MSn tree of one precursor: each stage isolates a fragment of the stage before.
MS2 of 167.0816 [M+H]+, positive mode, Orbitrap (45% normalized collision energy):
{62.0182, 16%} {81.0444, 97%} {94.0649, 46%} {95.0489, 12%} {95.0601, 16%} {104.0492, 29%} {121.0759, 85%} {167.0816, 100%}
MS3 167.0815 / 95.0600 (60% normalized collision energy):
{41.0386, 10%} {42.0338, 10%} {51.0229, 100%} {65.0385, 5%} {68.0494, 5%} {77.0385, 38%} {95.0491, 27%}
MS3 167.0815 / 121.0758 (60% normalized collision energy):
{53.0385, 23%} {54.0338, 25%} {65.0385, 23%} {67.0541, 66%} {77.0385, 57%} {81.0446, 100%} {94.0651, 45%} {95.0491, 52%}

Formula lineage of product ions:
C8H11N2O2+, minus C3H4O2 gives C5H7N2+
C8H11N2O2+, minus CH2O2 gives C7H9N2+
Anyone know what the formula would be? C8H10N2O2
Candidate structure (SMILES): O=C(O)C1CCn2cncc2C1
